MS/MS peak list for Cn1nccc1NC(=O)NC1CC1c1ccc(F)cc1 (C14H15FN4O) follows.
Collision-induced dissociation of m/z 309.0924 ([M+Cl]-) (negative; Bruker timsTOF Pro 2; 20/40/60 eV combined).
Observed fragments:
273.115 999
96.057 655
81.032 73
309.094 62
95.031 58
148.057 55
150.072 39
81.046 36
176.048 34
176.071 32
106.040 28
CCS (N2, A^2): 176.1
